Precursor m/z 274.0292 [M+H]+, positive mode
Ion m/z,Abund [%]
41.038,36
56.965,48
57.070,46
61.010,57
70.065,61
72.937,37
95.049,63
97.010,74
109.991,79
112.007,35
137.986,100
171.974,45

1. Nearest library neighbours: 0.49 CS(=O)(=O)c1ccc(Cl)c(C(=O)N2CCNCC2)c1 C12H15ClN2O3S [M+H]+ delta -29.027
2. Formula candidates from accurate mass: C9H8FN3O4S (-0.1 ppm), C9H5F6NO2 (-1.9 ppm), C11H12ClNO3S (-2.6 ppm), C8H6F2N5O2P (-2.9 ppm), C9H6ClF2N5O (-3.6 ppm); 19 CHNOPSFCl formulas within 5 ppm
3. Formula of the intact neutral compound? C11H12ClNO3S
4. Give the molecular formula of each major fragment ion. 171.974 C7H5ClOS+; 137.986 C7H3ClO+; 41.038 C3H5+
5. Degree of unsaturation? 6
6. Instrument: Orbitrap ID-X
7. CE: NCE 60
